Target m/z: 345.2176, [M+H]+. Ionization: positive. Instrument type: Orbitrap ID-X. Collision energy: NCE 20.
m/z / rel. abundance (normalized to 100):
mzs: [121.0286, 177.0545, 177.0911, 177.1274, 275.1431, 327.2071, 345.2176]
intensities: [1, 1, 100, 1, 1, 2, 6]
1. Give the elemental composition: C20H28N2O3
2. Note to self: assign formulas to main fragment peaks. 177.0911 C11H13O2+
3. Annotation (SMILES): CC(C)COc1cccc(C(=O)N2CCCCC2C2CNC(=O)C2)c1
